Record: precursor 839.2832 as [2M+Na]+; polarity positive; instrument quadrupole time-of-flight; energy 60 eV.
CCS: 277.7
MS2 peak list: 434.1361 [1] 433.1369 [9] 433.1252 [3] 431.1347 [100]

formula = C18H24N4O5S
